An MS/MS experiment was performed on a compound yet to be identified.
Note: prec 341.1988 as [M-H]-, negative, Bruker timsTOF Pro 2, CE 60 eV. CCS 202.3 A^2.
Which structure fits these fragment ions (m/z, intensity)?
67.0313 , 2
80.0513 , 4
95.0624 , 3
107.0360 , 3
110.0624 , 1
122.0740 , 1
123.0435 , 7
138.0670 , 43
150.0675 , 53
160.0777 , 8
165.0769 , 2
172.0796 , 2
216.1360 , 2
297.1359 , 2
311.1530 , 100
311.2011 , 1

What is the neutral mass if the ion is [M-H]-? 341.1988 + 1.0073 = 342.2061 Da.
Formula: C19H26N4O2, +1.5 ppm, RDBE 9 (one of 34 candidates at 10 ppm).
Here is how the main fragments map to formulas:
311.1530 C17H19N4O2-, loss of C2H6
160.0777 C10H10NO-, loss of C9H15N3O
150.0675 C7H8N3O-, loss of C12H17NO
138.0670 C6H8N3O-, loss of C13H17NO
80.0513 C5H6N-, loss of C14H19N3O2
The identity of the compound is CCC(C)(C)c1ccc(C(=O)N2CCC(c3nc(=O)[nH][nH]3)CC2)cc1, formula C19H26N4O2.
